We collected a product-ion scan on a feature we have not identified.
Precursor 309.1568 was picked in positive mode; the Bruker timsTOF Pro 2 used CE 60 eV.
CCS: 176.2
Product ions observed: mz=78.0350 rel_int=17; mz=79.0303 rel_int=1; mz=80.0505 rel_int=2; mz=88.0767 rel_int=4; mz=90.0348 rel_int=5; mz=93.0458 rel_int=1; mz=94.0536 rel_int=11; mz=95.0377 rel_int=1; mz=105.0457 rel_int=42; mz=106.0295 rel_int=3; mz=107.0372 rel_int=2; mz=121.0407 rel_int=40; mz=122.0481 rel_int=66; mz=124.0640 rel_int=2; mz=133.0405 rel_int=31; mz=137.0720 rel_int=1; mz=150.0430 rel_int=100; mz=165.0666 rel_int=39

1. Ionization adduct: [M+H]+
2. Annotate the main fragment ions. 165.0666 C8H9N2O2+; 150.0430 C7H6N2O2+; 133.0405 C7H5N2O+; 122.0481 C6H6N2O+; 121.0407 C6H5N2O+; 105.0457 C6H5N2+; 94.0536 C5H6N2+; 78.0350 C5H4N+
3. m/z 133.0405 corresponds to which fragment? C7H5N2O+
4. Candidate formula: C14H20N4O4
5. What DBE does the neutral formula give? 7
6. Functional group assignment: amide; methoxy; urea; pyridine; morpholine
7. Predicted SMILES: C(=O)(CNC(=O)Nc1ccc(OC)nc1C)N1CCOCC1
